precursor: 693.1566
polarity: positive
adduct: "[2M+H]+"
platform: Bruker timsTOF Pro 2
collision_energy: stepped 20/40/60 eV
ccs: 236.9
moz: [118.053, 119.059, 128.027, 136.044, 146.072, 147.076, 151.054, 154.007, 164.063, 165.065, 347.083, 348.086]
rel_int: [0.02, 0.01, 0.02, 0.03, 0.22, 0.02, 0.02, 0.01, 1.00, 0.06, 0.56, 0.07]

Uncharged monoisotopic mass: 346.0745
What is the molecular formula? C15H12ClFN6O
Molecular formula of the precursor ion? C30H25Cl2F2N12O2+
Which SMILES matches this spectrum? O=C(CNc1cc(-n2cnnn2)ccc1F)Nc1ccccc1Cl
What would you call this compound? N-(2-chlorophenyl)-2-{[2-fluoro-5-(1H-1,2,3,4-tetrazol-1-yl)phenyl]amino}acetamide
